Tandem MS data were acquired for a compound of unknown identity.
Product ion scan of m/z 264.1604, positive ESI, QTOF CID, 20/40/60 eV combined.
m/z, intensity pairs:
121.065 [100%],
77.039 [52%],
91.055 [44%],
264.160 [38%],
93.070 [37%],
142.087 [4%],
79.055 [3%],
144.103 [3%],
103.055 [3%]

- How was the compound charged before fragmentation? [M+H]+
- Exact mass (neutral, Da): 263.1521
- What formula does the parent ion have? C15H22NO3+
- Fragment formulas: 121.065 C8H9O+; 91.055 C7H7+; 77.039 C6H5+
- The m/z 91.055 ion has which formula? C7H7+
- Which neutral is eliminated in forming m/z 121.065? C7H13NO2
- Peaks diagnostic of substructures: 91.055 = benzyl/tropylium, 77.039 = phenyl
- MolecularFormula: C15H21NO3
- What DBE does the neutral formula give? 6
- Which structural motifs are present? carboxylic acid; alcohol; tertiary amine; benzene ring; piperidine
- Structure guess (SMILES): CC1CC(C(=O)O)CN(Cc2ccc(CO)cc2)C1
